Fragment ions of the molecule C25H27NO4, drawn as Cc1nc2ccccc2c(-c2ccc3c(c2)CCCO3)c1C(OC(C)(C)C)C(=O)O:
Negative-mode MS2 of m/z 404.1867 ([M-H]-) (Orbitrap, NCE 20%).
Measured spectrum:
44.998 (0.02) [CHO2-], 274.123 (0.18) [C19H16NO-], 303.125 (1.00) [C20H17NO2-]
